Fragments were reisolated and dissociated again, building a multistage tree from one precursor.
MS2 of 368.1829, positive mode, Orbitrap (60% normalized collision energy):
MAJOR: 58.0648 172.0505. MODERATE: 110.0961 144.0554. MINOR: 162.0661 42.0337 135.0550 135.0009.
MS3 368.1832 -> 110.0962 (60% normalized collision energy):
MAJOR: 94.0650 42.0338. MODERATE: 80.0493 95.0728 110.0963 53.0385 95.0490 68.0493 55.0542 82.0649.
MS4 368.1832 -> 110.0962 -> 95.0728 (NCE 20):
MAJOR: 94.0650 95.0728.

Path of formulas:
C18H22N7O2+ -(C11H10N6O2)-> C7H12N+ -(CH3)-> C6H9N+
1. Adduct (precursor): [M+H]+
2. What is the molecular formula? C18H21N7O2
3. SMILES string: O=C(NCC1CCCN(Cc2ncon2)C1)c1cccc(-n2cncn2)c1
